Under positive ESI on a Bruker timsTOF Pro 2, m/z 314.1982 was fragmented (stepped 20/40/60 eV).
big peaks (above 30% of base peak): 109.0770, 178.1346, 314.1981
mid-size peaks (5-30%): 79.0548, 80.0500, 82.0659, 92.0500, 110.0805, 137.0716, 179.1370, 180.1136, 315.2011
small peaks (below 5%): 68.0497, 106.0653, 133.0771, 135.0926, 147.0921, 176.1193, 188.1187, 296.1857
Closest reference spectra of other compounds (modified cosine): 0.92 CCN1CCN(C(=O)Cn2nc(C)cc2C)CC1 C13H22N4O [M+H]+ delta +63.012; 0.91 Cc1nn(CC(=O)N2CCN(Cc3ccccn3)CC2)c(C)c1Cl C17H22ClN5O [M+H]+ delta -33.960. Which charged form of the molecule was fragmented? [M+H]+. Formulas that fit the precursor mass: C17H23N5O (+2.1 ppm), C16H28ClN3O (-3.7 ppm), C11H25F2N5O3 (-5.2 ppm), C13H29ClFN3O2 (-7.4 ppm), C11H28ClN5O3 (+9.1 ppm); 17 CHNOPSFCl formulas within 10 ppm. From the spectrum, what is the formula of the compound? C17H23N5O. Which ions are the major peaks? 178.1346 C10H16N3+, 137.0716 C7H9N2O+, 109.0770 C6H9N2+. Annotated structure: Cc1cc(C)n(CC(=O)N2CCN(Cc3ccncc3)CC2)n1.
